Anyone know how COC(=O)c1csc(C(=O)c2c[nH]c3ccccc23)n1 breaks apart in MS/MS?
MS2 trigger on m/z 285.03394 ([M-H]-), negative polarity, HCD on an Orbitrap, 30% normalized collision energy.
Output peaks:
strong (>30%): 141.99637 [C5H4NO2S-]
medium (5-30%): 65.99808 82.02940
weak (<5%): 50.00320 285.03293 [C14H9N2O3S-]
